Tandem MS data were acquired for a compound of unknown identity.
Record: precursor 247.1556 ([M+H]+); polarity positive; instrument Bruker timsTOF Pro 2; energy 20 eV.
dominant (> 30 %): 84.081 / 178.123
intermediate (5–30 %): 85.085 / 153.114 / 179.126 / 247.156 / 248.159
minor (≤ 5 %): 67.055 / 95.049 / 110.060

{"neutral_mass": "246.1481", "precursor_ion": "C13H19N4O+", "formula": "C13H18N4O", "groups": "amide, piperidine", "smiles": "O=C(C1CC=CC1)N1CCCC(n2cncn2)C1", "name": "1-(cyclopent-3-ene-1-carbonyl)-3-(1H-1,2,4-triazol-1-yl)piperidine"}
